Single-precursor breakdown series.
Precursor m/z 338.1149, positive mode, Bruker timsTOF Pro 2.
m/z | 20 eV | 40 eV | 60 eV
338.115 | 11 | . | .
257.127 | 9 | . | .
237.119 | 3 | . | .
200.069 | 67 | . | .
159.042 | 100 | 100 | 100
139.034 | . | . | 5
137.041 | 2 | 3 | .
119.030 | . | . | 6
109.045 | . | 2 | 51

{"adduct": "[M+NH4]+", "formula": "C13H15F3N2O2S", "smiles": "CCN(CCC#N)S(=O)(=O)Cc1ccccc1C(F)(F)F"}
